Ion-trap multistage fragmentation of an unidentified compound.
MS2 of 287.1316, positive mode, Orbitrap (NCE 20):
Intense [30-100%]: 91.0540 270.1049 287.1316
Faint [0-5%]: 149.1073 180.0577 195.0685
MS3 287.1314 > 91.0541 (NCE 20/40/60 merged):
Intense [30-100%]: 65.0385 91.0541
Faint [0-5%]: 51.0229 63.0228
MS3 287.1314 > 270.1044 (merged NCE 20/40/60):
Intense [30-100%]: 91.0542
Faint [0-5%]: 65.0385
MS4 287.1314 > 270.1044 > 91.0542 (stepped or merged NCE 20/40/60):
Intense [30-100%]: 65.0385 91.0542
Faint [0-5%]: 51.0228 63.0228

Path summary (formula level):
C17H20ClN2+ -(C10H13ClN2)-> C7H7+
C17H20ClN2+ -(H3N)-> C17H17ClN+ -(C10H10ClN)-> C7H7+
Adduct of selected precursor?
[M+H]+
Write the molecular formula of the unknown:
C17H19ClN2
Tentative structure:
NC1CN(Cc2ccccc2)CC1c1ccc(Cl)cc1
